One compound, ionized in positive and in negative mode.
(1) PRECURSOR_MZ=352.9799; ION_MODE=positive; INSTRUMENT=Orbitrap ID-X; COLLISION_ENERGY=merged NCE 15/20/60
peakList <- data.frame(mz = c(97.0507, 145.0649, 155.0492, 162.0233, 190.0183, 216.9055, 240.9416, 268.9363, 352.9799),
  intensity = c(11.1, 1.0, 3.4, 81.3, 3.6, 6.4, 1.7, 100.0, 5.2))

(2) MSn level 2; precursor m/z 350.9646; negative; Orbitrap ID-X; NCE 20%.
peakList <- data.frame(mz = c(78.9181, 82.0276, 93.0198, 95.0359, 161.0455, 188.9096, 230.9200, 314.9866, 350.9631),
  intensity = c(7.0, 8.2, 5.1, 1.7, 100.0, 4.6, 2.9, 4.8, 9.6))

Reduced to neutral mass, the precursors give 351.9726 from 352.9799 as [M+H]+, 351.9719 from 350.9646 as [M-H]-.
Molecular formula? C13H10BrClN4O
Which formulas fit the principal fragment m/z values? from the [M-H]- precursor, 314.9866 C13H8BrN4O-; 188.9096 C6H3BrCl-; 161.0455 C7H5N4O-; 82.0276 C2H2N4-; 78.9181 Br-
Best-matching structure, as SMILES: Clc1cc(Br)ccc1-c1ccc(CNc2ncn[nH]2)o1
